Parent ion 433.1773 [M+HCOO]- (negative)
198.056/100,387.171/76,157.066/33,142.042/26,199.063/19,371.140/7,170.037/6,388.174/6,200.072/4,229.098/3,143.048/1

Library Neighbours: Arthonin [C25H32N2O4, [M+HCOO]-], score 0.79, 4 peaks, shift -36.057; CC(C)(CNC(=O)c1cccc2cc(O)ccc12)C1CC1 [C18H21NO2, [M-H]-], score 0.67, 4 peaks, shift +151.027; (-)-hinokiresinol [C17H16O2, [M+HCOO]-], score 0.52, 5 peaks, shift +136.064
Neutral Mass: 388.1787
Candidate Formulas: C24H24N2O3 (+1.0 ppm), C18H26F2N2O5 (-4.8 ppm), C22H21FN6 (-5.3 ppm), C13H32N4O5S2 (-6.0 ppm); 96 CHNOPSFCl formulas within 10 ppm
Formula: C24H24N2O3
Name: 4-methoxy-N-[(1-methyl-5-oxo-2-phenylpyrrolidin-3-yl)methyl]naphthalene-1-carboxamide
Smiles: COc1ccc(C(=O)NCC2CC(=O)N(C)C2c2ccccc2)c2ccccc12
Instrument: Bruker timsTOF Pro 2
Collision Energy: 40 eV
Ccs: 206.7
